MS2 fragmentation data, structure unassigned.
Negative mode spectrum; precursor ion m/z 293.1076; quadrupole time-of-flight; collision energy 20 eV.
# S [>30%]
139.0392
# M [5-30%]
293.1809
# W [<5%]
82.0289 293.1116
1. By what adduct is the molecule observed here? [M-H]-
2. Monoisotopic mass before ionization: 294.1150
3. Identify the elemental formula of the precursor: C13H17N4O2S-
4. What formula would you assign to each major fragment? 139.0392 C5H5N3O2-; 82.0289 C4H4NO-
5. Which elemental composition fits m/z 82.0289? C4H4NO-
6. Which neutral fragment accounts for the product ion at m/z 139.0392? C8H12NS
7. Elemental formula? C13H18N4O2S
8. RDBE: 7
9. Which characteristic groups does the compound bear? urea; thiazole
10. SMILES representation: CCC(C)(NC(=O)Nc1cc(C)on1)c1nc(C)cs1
